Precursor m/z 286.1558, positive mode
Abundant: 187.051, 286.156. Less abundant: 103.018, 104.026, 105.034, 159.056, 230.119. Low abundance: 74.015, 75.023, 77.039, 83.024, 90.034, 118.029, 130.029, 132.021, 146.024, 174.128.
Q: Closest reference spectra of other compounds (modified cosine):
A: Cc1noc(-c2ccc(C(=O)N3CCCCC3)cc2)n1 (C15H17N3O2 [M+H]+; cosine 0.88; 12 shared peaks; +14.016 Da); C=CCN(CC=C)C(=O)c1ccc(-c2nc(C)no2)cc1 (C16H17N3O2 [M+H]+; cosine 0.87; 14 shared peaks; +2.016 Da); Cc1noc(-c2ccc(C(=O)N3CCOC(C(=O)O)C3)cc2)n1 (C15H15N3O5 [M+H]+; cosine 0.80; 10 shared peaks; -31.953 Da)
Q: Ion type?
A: [M+H]+
Q: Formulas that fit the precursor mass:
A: C10H25Cl2N5 (-0.6 ppm), C16H19N3O2 (+2.8 ppm), C15H24ClNO2 (-3.6 ppm), C8H23N5O4S (+5.1 ppm), C11H25FNO4P (-7.0 ppm); 21 CHNOPSFCl formulas within 10 ppm
Q: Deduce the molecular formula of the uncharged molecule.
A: C16H19N3O2
Q: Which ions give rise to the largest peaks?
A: 187.051 C10H7N2O2+, 159.056 C9H7N2O+, 105.034 C7H5O+, 103.018 C7H3O+, 90.034 C6H4N+, 75.023 C6H3+
Q: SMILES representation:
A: Cc1noc(-c2ccc(C(=O)N3CCCCCC3)cc2)n1
Q: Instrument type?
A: Bruker timsTOF Pro 2
Q: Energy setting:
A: 20/40/60 eV combined
Q: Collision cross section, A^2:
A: 172.4
